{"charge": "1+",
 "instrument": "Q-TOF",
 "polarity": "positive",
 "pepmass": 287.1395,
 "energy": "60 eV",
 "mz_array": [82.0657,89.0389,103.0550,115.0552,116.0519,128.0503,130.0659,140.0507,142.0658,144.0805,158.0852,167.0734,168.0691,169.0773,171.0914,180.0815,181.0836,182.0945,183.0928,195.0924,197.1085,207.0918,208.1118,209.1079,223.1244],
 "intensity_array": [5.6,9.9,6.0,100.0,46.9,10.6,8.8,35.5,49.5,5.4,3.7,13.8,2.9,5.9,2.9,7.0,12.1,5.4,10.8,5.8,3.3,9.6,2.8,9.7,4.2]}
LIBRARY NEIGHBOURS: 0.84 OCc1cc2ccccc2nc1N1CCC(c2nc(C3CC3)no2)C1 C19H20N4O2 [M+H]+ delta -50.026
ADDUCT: [M+H]+
FORMULA: C16H18N2O3
SMILES: CC1(C(=O)O)CCN(c2nc3ccccc3cc2CO)C1
